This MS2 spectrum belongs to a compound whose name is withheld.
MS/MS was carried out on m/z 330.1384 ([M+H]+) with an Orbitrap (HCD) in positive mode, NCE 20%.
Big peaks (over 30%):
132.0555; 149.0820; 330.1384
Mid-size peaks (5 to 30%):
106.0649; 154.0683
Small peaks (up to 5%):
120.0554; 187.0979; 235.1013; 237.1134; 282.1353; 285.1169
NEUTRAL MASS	329.1310
FRAGMENTS	154.0683 C8H12NS+; 149.0820 C7H9N4+; 132.0555 C7H6N3+; 120.0554 C6H6N3+; 106.0649 C7H8N+
FORMULA	C16H19N5OS
SMILES	CSCCC(C(=O)NCc1nnc2ccccn12)n1cccc1
